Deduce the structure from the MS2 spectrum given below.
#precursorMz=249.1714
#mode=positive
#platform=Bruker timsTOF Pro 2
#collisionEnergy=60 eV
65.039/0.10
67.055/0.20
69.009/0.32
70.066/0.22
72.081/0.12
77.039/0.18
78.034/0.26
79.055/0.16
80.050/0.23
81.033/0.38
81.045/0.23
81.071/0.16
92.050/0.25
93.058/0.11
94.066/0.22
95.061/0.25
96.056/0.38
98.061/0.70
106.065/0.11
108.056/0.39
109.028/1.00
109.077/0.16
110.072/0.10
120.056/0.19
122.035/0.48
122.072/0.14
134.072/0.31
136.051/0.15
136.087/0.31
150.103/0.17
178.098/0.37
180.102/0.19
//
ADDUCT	[M+H]+
FORMULA	C13H20N4O
SMILES	CC1(C)CCc2nnc(C(=O)N3CCCC3)n2C1
NAME	1-{6,6-dimethyl-5H,6H,7H,8H-[1,2,4]triazolo[4,3-a]pyridine-3-carbonyl}pyrrolidine
